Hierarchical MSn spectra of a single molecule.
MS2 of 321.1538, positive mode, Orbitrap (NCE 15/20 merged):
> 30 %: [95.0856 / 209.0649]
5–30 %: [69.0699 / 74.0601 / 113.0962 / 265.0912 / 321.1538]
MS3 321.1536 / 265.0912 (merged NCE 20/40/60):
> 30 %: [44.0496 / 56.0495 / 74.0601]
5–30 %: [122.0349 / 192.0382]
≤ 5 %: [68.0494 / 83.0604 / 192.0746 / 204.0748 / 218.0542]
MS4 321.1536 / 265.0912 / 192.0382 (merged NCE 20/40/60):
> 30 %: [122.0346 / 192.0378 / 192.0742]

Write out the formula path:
C13H20F3N4O2+, minus C4H8 gives C9H12F3N4O2+, minus C3H7NO gives C6H5F3N3O+
Ion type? [M+H]+. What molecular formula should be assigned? C13H19F3N4O2. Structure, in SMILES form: CC1(C)CC(NC(=O)Nc2cnn(CC(F)(F)F)c2)CCO1.
